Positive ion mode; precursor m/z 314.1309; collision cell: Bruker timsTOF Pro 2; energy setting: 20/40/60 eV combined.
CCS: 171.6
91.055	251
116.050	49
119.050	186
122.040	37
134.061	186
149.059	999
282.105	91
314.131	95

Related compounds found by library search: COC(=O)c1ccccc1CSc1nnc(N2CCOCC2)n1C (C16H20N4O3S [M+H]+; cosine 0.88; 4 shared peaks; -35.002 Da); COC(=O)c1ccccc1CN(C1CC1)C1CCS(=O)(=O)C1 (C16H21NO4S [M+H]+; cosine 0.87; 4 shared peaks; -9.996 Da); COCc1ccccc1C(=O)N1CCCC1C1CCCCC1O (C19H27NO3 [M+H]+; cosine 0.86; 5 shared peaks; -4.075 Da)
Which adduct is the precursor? [M+H]+
What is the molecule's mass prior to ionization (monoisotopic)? 313.1227
Formula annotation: C17H16FN3O2
Formula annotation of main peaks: 282.105 C16H13FN3O+, 149.059 C9H9O2+, 119.050 C8H7O+, 116.050 C8H6N+, 91.055 C7H7+
Signature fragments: 91.055 = benzyl/tropylium
Report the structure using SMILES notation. COCc1ccccc1C(=O)NCc1nc2cc(F)ccc2[nH]1
What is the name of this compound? N-[(5-fluoro-1H-1,3-benzodiazol-2-yl)methyl]-2-(methoxymethyl)benzamide
